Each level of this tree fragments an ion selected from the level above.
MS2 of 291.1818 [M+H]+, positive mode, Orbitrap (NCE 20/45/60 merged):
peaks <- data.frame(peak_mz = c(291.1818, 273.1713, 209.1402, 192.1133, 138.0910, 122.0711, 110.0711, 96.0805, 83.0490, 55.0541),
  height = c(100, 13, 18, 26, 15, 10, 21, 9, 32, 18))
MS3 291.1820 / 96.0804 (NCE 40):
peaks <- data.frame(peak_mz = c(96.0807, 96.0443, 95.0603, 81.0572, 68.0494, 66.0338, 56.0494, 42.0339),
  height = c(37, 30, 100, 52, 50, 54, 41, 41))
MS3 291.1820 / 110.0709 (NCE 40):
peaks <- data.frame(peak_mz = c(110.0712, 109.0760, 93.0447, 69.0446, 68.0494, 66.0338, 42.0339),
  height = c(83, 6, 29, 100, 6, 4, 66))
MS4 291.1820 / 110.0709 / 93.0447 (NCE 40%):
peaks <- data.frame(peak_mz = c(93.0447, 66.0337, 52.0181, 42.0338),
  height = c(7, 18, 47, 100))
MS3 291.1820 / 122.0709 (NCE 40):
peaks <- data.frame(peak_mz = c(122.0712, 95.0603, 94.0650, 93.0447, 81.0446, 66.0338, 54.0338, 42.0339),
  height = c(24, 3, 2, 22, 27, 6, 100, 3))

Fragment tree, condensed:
C15H23N4O2+, minus C9H13N3O2 gives C6H10N+
C15H23N4O2+, minus C10H15NO2 gives C5H8N3+, minus H3N gives C5H5N2+
C15H23N4O2+, minus C9H15NO2 gives C6H8N3+
Question: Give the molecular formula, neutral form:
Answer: C15H22N4O2
Question: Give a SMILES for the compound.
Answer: Cc1nccc(NC2COCCC2NC(=O)C2CC2C)n1
